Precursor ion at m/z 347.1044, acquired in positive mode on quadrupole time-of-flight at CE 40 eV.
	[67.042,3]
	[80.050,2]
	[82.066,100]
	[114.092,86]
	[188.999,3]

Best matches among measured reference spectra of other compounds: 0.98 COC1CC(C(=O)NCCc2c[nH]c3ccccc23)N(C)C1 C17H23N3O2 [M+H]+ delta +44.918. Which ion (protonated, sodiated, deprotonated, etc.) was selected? [M+H]+. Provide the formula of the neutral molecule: C14H20Cl2N4O2. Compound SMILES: COC1CC(C(=O)NCCNc2ncc(Cl)cc2Cl)N(C)C1. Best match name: (2S,4S)-N-{2-[(3,5-dichloropyridin-2-yl)amino]ethyl}-4-methoxy-1-methylpyrrolidine-2-carboxamide.
